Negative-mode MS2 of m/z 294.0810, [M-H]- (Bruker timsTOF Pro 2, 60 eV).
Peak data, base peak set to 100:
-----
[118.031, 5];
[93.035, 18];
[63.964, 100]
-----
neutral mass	295.0878
fragments	118.031 C7H4NO-; 93.035 C6H5O-; 63.964 O2S-
formula	C14H17NO4S
smiles	C1CCOc2ccccc2C1NC(=O)C1CS(=O)(=O)C1
